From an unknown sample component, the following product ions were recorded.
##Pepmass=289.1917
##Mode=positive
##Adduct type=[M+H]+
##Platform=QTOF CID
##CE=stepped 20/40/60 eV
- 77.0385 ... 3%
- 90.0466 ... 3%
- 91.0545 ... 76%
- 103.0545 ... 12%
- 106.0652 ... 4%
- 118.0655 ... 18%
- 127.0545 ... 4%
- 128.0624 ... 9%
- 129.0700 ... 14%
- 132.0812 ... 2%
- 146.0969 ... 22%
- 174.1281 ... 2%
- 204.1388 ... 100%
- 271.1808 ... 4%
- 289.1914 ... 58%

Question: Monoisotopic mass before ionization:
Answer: 288.1838
Question: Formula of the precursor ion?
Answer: C17H25N2O2+
Question: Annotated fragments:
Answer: 204.1388 C13H18NO+; 146.0969 C10H12N+; 118.0655 C8H8N+; 103.0545 C8H7+; 91.0545 C7H7+
Question: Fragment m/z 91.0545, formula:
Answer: C7H7+
Question: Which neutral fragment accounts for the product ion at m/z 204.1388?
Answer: C4H7NO
Question: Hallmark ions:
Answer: 91.0545 = benzyl/tropylium; 77.0385 = phenyl
Question: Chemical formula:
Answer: C17H24N2O2
Question: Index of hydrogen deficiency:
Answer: 7
Question: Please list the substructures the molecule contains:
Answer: amide, alcohol, tertiary amine, benzene ring
Question: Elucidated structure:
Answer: C1(O)(C(C)C)CN(C(C(=O)NC2CC2)c2ccccc2)C1
Question: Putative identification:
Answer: N-cyclopropyl-2-[3-hydroxy-3-(propan-2-yl)azetidin-1-yl]-2-phenylacetamide
